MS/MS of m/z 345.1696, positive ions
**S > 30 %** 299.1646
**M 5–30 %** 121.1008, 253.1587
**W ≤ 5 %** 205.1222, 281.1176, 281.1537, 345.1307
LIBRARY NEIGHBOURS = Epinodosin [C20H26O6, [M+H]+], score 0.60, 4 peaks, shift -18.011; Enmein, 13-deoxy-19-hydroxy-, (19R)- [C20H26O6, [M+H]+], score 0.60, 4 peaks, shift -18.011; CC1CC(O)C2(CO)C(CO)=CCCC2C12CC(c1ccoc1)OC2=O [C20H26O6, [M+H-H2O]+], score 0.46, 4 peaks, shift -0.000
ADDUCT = [M+H]+
NEUTRAL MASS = 344.1624
FORMULA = C20H24O5
FRAGMENTS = 299.1646 C19H23O3+; 281.1537 C19H21O2+; 253.1587 C18H21O+; 205.1222 C13H17O2+; 121.1008 C9H13+
CLASS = Delta valerolactones
NP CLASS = Terpenoids > Diterpenoids
GROUPS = lactone; furan
SMILES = CC1CCC2(C)C3(C)CCC2(OC3=O)C12CC(c1ccoc1)OC2=O
NAME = Isochiliolide lactone
REPORTED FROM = Conyza schimperi, Conyza pyrrhopappa and 1 more
INSTRUMENT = Orbitrap ID-X
COLLISION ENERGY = 20% (normalized)
